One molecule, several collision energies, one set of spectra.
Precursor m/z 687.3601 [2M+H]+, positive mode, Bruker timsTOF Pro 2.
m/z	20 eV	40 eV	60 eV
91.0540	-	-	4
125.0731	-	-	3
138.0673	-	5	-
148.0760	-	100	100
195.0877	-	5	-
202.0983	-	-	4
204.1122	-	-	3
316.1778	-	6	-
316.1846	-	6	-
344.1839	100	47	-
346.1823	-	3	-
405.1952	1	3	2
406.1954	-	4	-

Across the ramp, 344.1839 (C16H22N7O2+) is the base peak at the low end and 148.0760 (C9H10NO+) at the high end.
{"formula": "C16H21N7O2", "smiles": "CN(C)c1ccc(C(=O)N2CCN(C(=O)Cn3cnnn3)CC2)cc1"}
